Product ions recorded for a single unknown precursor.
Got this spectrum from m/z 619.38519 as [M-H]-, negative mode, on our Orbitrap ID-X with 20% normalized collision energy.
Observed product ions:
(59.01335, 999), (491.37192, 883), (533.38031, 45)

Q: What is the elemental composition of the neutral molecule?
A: C35H56O9
Q: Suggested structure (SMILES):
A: C=C(C)C(O)CCC(C)(O)C1(O)CCC2(C)C1C(OC(C)=O)CC1C3(C)CCC(OC(=O)CC(=O)O)C(C)(C)C3CCC12C
Q: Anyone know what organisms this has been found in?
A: Betula pendula
